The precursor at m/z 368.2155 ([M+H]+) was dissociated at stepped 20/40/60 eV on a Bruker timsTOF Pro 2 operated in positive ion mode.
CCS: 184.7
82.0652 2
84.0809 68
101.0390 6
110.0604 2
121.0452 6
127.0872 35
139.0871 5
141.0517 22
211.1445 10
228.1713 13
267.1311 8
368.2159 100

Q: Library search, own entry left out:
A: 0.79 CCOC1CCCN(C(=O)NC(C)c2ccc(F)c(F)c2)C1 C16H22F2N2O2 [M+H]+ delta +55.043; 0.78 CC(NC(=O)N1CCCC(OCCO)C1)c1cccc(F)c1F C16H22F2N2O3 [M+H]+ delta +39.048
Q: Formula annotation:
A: C19H27F2N3O2
Q: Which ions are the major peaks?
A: 141.0517 C8H7F2+, 127.0872 C6H11N2O+, 84.0809 C5H10N+
Q: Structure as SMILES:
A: CC(NC(=O)N1CCCC(NC2CCOCC2)C1)c1ccc(F)cc1F
Q: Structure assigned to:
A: N-[(1S)-1-(2,4-difluorophenyl)ethyl]-3-[(oxan-4-yl)amino]piperidine-1-carboxamide
